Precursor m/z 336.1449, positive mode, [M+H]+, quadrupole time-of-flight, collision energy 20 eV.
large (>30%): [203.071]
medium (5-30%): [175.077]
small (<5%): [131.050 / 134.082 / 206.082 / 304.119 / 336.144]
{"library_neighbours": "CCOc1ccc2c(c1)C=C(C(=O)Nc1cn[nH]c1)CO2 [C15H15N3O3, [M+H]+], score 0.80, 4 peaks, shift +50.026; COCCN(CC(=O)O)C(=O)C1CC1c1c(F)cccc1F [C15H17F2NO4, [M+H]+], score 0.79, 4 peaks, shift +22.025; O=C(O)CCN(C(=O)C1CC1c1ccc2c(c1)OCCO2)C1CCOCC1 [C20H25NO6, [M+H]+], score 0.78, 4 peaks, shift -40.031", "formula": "C17H21NO6", "fragments": "304.119 C16H18NO5+; 203.071 C12H11O3+; 175.077 C11H11O2+", "neutral_losses": "CH4O (methanol) to 304.119", "smiles": "COCCN(CC(=O)O)C(=O)C1CC1c1ccc2c(c1)OCCO2"}
